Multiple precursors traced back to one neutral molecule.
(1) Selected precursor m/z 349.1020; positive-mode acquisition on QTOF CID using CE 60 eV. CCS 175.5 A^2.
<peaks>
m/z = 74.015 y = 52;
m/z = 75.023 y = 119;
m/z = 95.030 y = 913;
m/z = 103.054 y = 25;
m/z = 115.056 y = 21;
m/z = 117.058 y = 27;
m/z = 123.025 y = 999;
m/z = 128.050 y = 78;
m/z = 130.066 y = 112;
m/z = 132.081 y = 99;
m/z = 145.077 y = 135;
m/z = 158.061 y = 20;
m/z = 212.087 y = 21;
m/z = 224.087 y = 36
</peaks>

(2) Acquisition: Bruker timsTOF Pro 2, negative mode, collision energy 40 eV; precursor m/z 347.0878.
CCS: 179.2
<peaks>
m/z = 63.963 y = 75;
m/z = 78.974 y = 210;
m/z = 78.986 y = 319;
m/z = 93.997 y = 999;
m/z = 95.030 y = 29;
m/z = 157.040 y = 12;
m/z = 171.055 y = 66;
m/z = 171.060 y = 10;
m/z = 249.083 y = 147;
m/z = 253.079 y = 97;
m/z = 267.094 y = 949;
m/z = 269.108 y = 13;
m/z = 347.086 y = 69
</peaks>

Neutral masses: 348.0947 from 349.1020 as [M+H]+, 348.0951 from 347.0878 as [M-H]-.
Question: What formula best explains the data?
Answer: C17H17FN2O3S
Question: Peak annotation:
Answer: from the [M-H]- precursor, 267.094 C16H12FN2O-, 249.083 C16H10FN2-, 93.997 CH4NO2S-, 78.986 CH3O2S-, 78.974 HNO2S-
Question: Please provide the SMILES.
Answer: CS(=O)(=O)N1CCc2c(cccc2NC(=O)c2ccc(F)cc2)C1
